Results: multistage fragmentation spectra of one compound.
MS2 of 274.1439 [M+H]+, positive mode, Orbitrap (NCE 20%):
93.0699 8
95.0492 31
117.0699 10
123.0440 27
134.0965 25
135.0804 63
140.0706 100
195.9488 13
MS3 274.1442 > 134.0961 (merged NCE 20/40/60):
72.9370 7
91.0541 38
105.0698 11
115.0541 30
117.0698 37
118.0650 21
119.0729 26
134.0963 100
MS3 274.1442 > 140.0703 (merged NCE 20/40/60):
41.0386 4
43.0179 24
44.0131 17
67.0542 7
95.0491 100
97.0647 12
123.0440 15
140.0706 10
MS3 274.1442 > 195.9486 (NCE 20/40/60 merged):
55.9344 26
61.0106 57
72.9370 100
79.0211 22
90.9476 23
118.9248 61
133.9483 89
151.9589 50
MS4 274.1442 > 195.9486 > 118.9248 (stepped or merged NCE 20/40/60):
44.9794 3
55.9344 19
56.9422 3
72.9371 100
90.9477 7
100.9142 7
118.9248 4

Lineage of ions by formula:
C16H20NO3+ -(C7H8O3)-> C9H12N+
C16H20NO3+ -(C9H10O)-> C7H10NO2+
1. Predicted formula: C16H19NO3
2. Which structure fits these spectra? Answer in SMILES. Cc1ccc(CC(=O)NC(CO)c2ccccc2C)o1
